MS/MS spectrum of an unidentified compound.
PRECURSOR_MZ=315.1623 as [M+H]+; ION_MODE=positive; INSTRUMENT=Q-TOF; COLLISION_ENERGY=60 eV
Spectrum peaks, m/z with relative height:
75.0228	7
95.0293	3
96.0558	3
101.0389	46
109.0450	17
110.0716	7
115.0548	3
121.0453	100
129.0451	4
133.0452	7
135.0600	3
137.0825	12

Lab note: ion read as [M+H]+, so M = 315.1623 - 1.0073 = 314.1550 Da.
We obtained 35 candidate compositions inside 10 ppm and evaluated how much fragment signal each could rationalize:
C14H20F2N4O2 -1.3 ppm, 98%
C17H19FN4O +2.3 ppm, 100%
C10H16F2N10 +7.2 ppm, 100%
Fragment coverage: C17H19FN4O equals C10H16F2N10. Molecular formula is C17H19FN4O (+2.3 ppm, RDBE 10).
Main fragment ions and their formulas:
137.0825 C6H9N4+, loss of C11H11FO
133.0452 C9H6F+, loss of C8H14N4O
121.0453 C8H6F+, loss of C9H14N4O
110.0716 C5H8N3+, loss of C12H12FNO
109.0450 C7H6F+, loss of C10H14N4O; fluorobenzyl
101.0389 C8H5+, loss of C9H15FN4O
75.0228 C6H3+, loss of C11H17FN4O
Fragment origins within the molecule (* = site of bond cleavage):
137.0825 *N1CCn2c(C)nnc2C1
75.0228 *c1ccc(*)cc1
The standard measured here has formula C17H19FN4O and structure Cc1nnc2n1CCN(C(=O)C1(c3ccc(F)cc3)CCC1)C2.
